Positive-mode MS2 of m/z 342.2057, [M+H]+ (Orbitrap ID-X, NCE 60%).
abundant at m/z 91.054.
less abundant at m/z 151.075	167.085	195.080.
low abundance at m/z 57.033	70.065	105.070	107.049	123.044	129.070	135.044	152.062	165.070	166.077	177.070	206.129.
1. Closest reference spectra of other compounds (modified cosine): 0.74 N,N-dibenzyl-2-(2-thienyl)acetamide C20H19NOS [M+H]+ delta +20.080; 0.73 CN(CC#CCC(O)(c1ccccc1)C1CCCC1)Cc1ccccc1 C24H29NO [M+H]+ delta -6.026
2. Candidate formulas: C15H28N5O2P (+1.1 ppm), C21H27NO3 (-2.0 ppm), C14H24FN7O2 (+2.6 ppm), C15H32ClNO5 (+4.5 ppm), C15H33Cl2N3O (-4.8 ppm); 17 CHNOPSFCl formulas within 5 ppm
3. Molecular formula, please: C21H27NO3
4. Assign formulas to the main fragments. 167.085 C13H11+, 151.075 C9H11O2+, 91.054 C7H7+
5. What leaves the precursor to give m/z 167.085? C8H17NO3
6. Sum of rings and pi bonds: 9
7. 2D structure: CCOc1cccc(CNCC2CCCO2)c1OCc1ccccc1
